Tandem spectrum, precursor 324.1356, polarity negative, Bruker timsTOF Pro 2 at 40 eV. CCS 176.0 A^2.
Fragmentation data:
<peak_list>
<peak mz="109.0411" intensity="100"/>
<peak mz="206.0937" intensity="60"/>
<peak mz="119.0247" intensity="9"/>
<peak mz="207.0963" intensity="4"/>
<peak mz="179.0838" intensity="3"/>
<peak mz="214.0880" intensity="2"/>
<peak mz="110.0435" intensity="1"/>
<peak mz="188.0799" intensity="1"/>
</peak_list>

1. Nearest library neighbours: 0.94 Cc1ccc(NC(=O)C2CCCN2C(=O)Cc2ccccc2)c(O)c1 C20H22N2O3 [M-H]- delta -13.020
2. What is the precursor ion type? [M-H]-
3. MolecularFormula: C18H19N3O3
4. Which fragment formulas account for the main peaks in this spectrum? 206.0937 C10H12N3O2-; 119.0247 C6H3N2O-; 109.0411 C5H5N2O-
5. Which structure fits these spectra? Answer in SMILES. O=C(Nc1ncccc1O)C1CCCN1C(=O)Cc1ccccc1
